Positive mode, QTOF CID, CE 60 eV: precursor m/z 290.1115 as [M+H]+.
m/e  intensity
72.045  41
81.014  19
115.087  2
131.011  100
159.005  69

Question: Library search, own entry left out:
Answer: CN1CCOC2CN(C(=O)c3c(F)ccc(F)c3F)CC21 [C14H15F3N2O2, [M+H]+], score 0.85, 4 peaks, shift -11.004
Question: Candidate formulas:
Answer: C7H20FN5O2S2 (-0.1 ppm), C12H14F3N3O2 (+1.4 ppm), C15H16FN3S (-2.3 ppm), C10H19F3NO3P (-4.3 ppm), C10H13F6N3 (+9.9 ppm); 28 CHNOPSFCl formulas within 10 ppm
Question: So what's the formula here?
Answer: C12H14F3N3O2
Question: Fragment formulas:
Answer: 159.005 C7H2F3O+; 131.011 C6H2F3+; 72.045 C3H6NO+
Question: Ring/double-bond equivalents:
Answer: 6
Question: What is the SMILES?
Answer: CN(C)C(=O)NCCNC(=O)c1cc(F)c(F)cc1F
Question: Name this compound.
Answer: N-{2-[(dimethylcarbamoyl)amino]ethyl}-2,4,5-trifluorobenzamide
